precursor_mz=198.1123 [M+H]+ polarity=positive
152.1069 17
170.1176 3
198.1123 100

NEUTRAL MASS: 197.1052
FORMULA: C10H15NO3
SMILES: C1CCC(=O)N2CCCC2(C(=O)O)C1
INSTRUMENT: Orbitrap ID-X
COLLISION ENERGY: 20% (normalized)
